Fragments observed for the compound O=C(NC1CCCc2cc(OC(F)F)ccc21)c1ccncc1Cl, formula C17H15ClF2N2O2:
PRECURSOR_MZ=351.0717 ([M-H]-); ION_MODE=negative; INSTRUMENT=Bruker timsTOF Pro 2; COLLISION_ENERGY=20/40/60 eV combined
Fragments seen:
111.9962 [79] <C5H3ClN->
155.0018 [6] <C6H4ClN2O->
157.0473 [100] <C8H7F2O->
210.0736 [13] <C11H10F2NO->
238.0690 [59] <C12H10F2NO2->
351.0734 [91] <C17H14ClF2N2O2->
CCS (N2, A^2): 180.4
